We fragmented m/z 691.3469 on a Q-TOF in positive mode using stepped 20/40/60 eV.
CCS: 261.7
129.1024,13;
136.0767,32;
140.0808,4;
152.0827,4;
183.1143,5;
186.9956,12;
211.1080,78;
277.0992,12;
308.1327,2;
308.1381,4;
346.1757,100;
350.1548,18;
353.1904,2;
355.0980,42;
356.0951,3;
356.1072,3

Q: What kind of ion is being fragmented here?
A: [2M+H]+
Q: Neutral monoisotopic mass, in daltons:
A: 345.1689
Q: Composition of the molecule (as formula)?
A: C18H23N3O4
Q: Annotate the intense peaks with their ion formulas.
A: 346.1757 C18H24N3O4+; 211.1080 C10H15N2O3+; 183.1143 C9H15N2O2+; 136.0767 C8H10NO+; 129.1024 C6H13N2O+
Q: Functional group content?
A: amide; lactam; methoxy; benzene ring
Q: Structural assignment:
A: COc1ccc(N2CC(C(=O)N(C)C3CCN(C)C3=O)CC2=O)cc1
